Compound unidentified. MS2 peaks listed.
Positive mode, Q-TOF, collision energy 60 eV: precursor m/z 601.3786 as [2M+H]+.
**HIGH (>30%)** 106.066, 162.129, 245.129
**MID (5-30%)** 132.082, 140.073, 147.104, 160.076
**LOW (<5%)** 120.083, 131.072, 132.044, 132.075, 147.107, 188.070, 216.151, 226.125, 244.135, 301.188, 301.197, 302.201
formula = C18H24N2O2
smiles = CCC(C)c1ccccc1N1CC(C(=O)NC2CC2)CC1=O
